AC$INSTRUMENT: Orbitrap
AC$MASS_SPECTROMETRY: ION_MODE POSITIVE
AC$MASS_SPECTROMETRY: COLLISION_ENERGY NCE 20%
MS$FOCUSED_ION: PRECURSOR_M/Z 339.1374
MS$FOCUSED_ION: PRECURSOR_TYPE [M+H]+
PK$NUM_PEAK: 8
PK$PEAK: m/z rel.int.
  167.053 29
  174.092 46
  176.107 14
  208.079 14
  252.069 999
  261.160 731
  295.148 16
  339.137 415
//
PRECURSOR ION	C16H23N2O4S+
NEUTRAL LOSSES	C4H9NO (morpholine) to 252.069
FORMULA	C16H22N2O4S
RDBE	7
SMILES	COc1ccc(C2NC(C(=O)O)CS2)cc1CN1CCOCC1
